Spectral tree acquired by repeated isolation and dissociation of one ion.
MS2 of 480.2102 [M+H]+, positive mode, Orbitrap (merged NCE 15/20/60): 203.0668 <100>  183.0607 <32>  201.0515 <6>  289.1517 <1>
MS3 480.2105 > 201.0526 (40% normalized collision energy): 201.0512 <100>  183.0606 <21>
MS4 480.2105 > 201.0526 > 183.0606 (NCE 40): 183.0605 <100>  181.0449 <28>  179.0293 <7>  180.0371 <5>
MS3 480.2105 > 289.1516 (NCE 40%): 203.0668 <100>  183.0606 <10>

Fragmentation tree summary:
C27H28F2N3O3+ -(C10H9NO3)-> C17H19F2N2+
Which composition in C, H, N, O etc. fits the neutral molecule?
C27H27F2N3O3
Putative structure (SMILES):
c1cc(C(c2ccc(F)cc2)N2CCN(C(=O)NC(Cc3ccccc3)C(=O)O)CC2)ccc1F
